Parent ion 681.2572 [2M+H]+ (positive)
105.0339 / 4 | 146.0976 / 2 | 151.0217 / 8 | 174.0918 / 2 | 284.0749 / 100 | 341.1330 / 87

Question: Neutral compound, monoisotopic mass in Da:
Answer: 340.1245
Question: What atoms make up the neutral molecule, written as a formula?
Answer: C19H20N2O2S
Question: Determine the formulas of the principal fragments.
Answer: 284.0749 C16H14NO2S+, 151.0217 C8H7OS+, 105.0339 C7H5O+
Question: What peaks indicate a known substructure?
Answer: 105.0339 = benzoyl
Question: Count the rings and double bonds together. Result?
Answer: 11
Question: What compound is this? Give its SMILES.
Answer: O=C(NC1CC1)c1ccc(CNC(=O)c2sccc2C2CC2)cc1
Question: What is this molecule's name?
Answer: 3-cyclopropyl-N-{[4-(cyclopropylcarbamoyl)phenyl]methyl}thiophene-2-carboxamide
Question: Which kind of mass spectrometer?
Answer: Bruker timsTOF Pro 2
Question: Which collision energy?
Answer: 20/40/60 eV combined
Question: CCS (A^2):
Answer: 247.7
